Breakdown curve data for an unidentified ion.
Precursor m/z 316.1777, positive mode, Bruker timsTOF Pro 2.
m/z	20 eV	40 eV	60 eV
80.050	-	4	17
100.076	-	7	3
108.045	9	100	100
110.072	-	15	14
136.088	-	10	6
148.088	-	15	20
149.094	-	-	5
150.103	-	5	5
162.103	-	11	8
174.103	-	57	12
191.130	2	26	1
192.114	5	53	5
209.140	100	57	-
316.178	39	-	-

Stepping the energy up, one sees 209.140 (C10H17N4O+) lose its lead to 108.045 (C6H6NO+).
1. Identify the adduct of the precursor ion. [M+H]+
2. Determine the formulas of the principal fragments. 209.140 C10H17N4O+; 192.114 C10H14N3O+; 191.130 C10H15N4+; 174.103 C10H12N3+; 162.103 C9H12N3+; 148.088 C8H10N3+; 136.088 C7H10N3+; 110.072 C5H8N3+
3. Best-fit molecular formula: C16H21N5O2
4. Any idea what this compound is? N-{[(2R,5S)-5-(3-cyclopropyl-1H-1,2,4-triazol-5-yl)oxolan-2-yl]methyl}-4-methyl-1H-pyrrole-3-carboxamide
5. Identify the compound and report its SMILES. Cc1c[nH]cc1C(=O)NCC1CCC(c2nc(C3CC3)n[nH]2)O1
